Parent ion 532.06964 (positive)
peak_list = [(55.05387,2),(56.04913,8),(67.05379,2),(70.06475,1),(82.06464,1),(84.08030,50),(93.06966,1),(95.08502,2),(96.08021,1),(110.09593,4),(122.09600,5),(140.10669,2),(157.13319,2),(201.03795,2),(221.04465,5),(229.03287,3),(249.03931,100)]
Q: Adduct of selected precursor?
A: [M+H]+
Q: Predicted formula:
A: C21H21F3IN3O2
Q: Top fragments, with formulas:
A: 249.03931 C13H6F3NO+; 84.08030 C5H10N+; 56.04913 C3H6N+
Q: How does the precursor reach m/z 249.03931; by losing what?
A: C8H16IN2O
Q: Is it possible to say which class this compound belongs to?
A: Benzoic acids and derivatives
Q: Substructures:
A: amide, alcohol, secondary amine, aniline nitrogen, benzene ring, piperidine, aryl fluoride
Q: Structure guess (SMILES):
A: O=C(c1ccc(F)c(F)c1Nc1ccc(I)cc1F)N1CC(O)(C2CCCCN2)C1
Q: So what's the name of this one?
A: Cobimetinib
Q: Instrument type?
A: Orbitrap ID-X
Q: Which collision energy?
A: 60% (normalized)
